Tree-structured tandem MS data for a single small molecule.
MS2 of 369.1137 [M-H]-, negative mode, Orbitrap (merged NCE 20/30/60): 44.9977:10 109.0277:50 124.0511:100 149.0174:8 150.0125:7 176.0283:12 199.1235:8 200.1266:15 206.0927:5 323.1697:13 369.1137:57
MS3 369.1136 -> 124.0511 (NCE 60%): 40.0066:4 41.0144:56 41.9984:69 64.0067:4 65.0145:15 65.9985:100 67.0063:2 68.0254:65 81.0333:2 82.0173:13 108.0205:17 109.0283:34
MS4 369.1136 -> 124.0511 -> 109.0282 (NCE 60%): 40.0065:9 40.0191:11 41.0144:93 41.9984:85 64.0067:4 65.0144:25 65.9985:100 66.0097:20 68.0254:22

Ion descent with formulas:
C17H17N6O2S- -(C12H11N3OS)-> C5H6N3O- -(CH3)-> C4H3N3O-
Q: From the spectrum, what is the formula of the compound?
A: C17H18N6O2S
Q: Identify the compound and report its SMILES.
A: COc1cc(NC(=O)C2CCCN(c3ncnc4sccc34)C2)ncn1
